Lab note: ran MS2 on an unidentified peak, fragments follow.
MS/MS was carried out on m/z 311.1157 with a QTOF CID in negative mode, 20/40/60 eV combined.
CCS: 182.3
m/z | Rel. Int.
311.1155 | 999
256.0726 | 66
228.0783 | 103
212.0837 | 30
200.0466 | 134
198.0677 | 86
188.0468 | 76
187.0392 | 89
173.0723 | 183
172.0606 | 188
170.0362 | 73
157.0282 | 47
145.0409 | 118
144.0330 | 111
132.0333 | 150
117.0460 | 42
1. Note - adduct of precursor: [M-H]-
2. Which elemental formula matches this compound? C16H16N4O3
3. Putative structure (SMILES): C#CCNC(=O)CNC(=O)c1ccc2[nH]c(=O)n(C3CC3)c2c1
